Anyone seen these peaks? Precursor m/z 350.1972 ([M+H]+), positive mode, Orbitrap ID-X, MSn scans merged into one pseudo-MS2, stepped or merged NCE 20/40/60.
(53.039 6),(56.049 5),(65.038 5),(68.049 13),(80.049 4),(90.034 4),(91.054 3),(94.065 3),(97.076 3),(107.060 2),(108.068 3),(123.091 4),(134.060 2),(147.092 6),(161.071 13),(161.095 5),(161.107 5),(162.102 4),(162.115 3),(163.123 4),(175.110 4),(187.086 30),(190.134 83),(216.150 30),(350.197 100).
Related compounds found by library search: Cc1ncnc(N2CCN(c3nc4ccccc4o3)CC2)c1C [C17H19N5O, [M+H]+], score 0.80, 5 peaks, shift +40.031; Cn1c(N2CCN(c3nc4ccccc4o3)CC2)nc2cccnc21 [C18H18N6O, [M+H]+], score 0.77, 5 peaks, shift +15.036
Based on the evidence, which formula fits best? C20H23N5O
Major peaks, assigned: 216.150 C13H18N3+; 190.134 C11H16N3+; 187.086 C11H11N2O+; 161.071 C9H9N2O+; 68.049 C4H6N+
Inferred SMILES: CCc1cc(N2CCN(c3nc4ccccc4o3)CC2)nc(C2CC2)n1
